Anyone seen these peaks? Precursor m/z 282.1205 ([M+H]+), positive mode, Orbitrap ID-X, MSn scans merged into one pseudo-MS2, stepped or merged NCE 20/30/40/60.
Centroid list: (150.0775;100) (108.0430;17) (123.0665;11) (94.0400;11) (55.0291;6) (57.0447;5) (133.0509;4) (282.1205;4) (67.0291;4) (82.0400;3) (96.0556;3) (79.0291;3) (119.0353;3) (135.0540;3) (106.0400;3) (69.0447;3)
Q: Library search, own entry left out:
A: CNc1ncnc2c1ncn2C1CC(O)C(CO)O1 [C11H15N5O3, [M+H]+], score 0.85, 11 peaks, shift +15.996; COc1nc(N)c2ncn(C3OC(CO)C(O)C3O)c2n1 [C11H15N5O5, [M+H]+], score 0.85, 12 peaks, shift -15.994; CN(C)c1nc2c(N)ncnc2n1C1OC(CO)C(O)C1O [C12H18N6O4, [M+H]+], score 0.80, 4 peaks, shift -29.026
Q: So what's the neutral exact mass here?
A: 281.1124
Q: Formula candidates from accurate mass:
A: C11H21ClFN3S (+1.2 ppm), C11H15N5O4 (+2.9 ppm), C11H23NO3S2 (+4.6 ppm); 10 CHNOPSFCl formulas within 5 ppm
Q: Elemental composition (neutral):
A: C11H15N5O4
Q: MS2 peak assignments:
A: 150.0775 C6H8N5+, 135.0540 C5H5N5+, 133.0509 C6H5N4+, 119.0353 C5H3N4+
Q: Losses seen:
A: C5H8O4 (an anhydropentose) to 150.0775
Q: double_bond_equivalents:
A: 7
Q: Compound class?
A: Nucleosides, nucleotides, and analogues / Purine nucleosides
Q: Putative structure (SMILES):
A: CNc1ncnc2c1ncn2C1OC(CO)C(O)C1O
Q: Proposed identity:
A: N6-Methyladenosine
